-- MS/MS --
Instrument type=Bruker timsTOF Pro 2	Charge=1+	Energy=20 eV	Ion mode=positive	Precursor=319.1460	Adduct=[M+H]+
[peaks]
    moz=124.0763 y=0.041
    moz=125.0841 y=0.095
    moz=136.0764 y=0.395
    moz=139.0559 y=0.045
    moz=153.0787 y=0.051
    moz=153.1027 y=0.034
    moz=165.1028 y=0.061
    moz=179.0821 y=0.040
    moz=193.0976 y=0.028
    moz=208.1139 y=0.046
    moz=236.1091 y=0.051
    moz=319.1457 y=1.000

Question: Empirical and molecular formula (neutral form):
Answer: C17H19FN2O3
Question: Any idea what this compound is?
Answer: 2-(2-fluoro-5-methylphenoxy)-1-[2-(3-methyl-1,2-oxazol-5-yl)pyrrolidin-1-yl]ethan-1-one
Question: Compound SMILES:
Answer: Cc1ccc(F)c(OCC(=O)N2CCCC2c2cc(C)no2)c1
